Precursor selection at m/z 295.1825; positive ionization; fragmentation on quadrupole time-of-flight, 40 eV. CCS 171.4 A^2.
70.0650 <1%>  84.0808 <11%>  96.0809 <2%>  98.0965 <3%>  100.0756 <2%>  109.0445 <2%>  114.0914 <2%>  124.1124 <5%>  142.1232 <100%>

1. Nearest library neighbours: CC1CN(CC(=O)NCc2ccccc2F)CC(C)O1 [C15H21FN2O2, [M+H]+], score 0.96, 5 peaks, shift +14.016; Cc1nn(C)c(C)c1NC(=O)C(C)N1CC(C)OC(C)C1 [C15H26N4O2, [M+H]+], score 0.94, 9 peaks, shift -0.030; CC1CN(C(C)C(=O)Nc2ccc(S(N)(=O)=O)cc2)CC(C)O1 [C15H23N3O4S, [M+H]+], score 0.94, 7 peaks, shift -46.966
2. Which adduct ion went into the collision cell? [M+H]+
3. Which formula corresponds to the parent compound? C16H23FN2O2
4. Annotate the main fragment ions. 142.1232 C8H16NO+; 124.1124 C8H14N+; 84.0808 C5H10N+
5. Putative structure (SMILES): CC1CN(C(C)C(=O)NCc2ccccc2F)CC(C)O1
